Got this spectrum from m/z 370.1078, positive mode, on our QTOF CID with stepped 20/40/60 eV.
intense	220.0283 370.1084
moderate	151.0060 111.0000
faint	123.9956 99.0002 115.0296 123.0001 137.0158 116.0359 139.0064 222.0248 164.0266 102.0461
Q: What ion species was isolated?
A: [M+H]+
Q: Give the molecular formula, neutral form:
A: C18H16ClN5O2
Q: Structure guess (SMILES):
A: Cc1cnc2c(c1)N(C(=O)c1nn(-c3cccc(Cl)c3)nc1C)CCO2
